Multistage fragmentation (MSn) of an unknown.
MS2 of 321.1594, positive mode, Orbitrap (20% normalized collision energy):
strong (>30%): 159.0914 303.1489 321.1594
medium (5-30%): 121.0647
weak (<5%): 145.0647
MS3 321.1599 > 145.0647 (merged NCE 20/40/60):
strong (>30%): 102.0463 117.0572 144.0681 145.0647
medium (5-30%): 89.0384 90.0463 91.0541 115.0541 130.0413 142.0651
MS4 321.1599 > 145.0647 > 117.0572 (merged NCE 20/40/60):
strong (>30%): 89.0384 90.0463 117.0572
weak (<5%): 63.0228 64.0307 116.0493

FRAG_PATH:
C20H21N2O2+ -(C10H12N2O)-> C10H9O+
ADDUCT: [M+H]+
FORMULA: C20H20N2O2
SMILES: COc1ccc(CCC(=O)Nc2cccc3ccc(C)nc23)cc1
